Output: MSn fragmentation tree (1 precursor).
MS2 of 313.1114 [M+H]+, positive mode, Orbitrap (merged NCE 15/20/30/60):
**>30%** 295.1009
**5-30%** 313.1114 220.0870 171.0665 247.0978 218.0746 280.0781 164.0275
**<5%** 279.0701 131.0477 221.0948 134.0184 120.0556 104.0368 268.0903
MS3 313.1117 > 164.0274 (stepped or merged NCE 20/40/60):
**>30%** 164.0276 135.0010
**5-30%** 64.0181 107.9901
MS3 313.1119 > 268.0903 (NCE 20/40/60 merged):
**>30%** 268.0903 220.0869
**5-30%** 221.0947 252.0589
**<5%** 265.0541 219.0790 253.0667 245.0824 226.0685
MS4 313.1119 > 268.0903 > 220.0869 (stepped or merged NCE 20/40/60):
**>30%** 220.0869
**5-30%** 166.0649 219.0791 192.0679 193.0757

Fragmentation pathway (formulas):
C16H17N4OS+ -(CH3NO)-> C15H14N3S+ -(CH4S)-> C14H10N3+
formula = C16H16N4OS
smiles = CSc1ccc(C(O)CNc2ncnc3ncccc23)cc1
